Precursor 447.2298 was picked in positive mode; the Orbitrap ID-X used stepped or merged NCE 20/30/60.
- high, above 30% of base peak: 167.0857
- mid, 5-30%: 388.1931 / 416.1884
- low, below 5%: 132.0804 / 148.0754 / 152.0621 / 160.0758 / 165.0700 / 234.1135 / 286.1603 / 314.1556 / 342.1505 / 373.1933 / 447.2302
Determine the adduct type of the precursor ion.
[M+H]+
neutral_monoisotopic_mass:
446.2206
Candidate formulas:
C18H37Cl2FN4O3 (-0.3 ppm), C16H38N4O6S2 (-1.7 ppm), C18H39ClN2O6S (+1.8 ppm), C27H30N2O4 (+4.4 ppm); 70 CHNOPSFCl formulas within 5 ppm
Give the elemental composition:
C27H30N2O4
So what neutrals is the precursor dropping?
CH5N (methylamine) to 416.1884
Structure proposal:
CCOC(=O)C12CCCC=C1N(Cc1ccc(-c3ccccc3)cc1)C(=O)C2CC(=O)NC
Compound:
Fumarate hydratase-IN-1
